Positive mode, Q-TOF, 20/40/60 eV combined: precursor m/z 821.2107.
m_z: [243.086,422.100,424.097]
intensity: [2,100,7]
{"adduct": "[2M+Na]+", "formula": "C19H18ClN5O3", "rdbe": "13"}
